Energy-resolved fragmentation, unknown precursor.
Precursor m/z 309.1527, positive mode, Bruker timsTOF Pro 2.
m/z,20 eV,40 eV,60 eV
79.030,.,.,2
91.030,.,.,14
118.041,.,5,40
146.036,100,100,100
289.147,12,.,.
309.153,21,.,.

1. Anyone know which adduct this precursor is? [M+H]+
2. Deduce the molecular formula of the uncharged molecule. C15H18F2N4O
3. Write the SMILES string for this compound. CC(NC(=O)c1cnn2cccnc12)C1CCC(F)(F)CC1
